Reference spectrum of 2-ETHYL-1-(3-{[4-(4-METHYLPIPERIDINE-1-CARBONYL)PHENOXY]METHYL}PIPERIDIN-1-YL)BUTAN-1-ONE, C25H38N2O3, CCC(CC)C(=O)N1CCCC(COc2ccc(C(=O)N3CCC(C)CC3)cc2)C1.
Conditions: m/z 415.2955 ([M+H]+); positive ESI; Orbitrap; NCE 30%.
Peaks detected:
98.0961/9 [C6H12N+], 196.1694/100 [C12H22NO+], 218.1171/3 [C13H16NO2+], 316.1905/14 [C19H26NO3+], 317.2223/23 [C19H29N2O2+], 334.2014/7, 415.2955/11 [C25H39N2O3+]
